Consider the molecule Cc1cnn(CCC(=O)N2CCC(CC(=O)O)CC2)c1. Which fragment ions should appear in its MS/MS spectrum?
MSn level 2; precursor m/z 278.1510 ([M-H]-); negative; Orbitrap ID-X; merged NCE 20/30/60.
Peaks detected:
{"peak_list": [[81.045, 999, "C4H5N2-"], [196.097, 777, "C10H14NO3-"], [278.150, 398, "C14H20N3O3-"], [142.087, 220, "C7H12NO2-"], [152.108, 97, "C9H14NO-"], [54.034, 32, "C3H4N-"], [123.081, 32, "C8H11O-"], [70.029, 31, "C3H4NO-"]]}
